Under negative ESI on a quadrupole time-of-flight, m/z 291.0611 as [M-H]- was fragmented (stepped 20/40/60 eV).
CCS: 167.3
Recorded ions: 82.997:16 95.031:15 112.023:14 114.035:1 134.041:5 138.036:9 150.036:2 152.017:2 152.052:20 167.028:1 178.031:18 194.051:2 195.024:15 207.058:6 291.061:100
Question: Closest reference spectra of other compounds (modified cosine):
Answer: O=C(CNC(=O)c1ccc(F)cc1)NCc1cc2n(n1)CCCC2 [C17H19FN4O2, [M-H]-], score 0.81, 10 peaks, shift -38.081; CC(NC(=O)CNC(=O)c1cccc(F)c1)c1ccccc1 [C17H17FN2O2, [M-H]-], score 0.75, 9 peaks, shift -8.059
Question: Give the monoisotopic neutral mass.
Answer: 292.0682
Question: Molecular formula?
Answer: C14H13FN2O2S
Question: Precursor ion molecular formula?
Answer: C14H12FN2O2S-
Question: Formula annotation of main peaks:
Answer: 178.031 C9H5FNO2-, 152.052 C8H7FNO-, 95.031 C6H4F-
Question: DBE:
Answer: 9
Question: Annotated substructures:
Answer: amide, benzene ring, thiophene, aryl fluoride
Question: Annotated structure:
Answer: O=C(CNC(=O)c1ccc(F)cc1)NCc1cccs1
